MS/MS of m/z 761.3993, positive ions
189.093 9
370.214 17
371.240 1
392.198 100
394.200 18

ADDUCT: [2M+Na]+
FORMULA: C21H27N3O3
SMILES: Cn1cc(C(=O)NC(c2ccc3c(c2)OCCO3)C2CC2)c(C(C)(C)C)n1
INSTRUMENT: Bruker timsTOF Pro 2
COLLISION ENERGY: 40 eV
CCS: 264.0
